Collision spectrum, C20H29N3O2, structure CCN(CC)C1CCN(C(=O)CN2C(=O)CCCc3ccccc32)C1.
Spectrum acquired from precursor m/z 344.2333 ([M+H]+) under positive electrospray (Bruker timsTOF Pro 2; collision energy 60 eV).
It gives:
  117.058|77 <C8H7N+>
  118.065|279 <C8H8N+>
  129.071|35 <C10H9+>
  130.066|111 <C9H8N+>
  131.073|249 <C9H9N+>
  146.097|999 <C10H12N+>
  174.092|38 <C11H12NO+>
